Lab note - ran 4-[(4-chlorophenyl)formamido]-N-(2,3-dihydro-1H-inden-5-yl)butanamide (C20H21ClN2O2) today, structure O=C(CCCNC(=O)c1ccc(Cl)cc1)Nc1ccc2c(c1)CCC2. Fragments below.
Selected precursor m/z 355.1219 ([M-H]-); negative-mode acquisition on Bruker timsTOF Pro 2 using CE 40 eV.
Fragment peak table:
[82.030,0.03] C4H4NO-;[111.001,0.24] C6H4Cl-;[130.066,0.13] C9H8N-;[132.082,1.00] C9H10N-
[154.006,0.21] C7H5ClNO-;[167.026,0.08] C9H8ClO-;[194.037,0.42] C10H9ClNO-;[204.023,0.04] C11H7ClNO-
[222.034,0.20] C11H9ClNO2-
CCS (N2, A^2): 190.6
